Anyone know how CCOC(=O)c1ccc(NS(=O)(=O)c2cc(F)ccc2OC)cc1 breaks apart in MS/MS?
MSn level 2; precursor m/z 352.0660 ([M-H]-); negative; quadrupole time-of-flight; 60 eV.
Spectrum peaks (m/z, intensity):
308.004:225 264.015:277 244.042:227 200.053:999 199.044:942 184.057:173 180.045:211 164.072:159 162.056:199 152.051:460 135.033:551 126.012:317 92.050:331 91.043:774 90.035:315
CCS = 180.5
